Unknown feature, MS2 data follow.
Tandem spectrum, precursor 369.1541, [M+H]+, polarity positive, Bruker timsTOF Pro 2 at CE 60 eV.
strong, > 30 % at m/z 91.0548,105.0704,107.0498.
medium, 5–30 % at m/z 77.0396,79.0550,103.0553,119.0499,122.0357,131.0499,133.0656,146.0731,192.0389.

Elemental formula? C17H19F3N4O2. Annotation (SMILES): O=C(NCc1ccccc1OC1CCC1)Nc1ccn(CC(F)(F)F)n1.
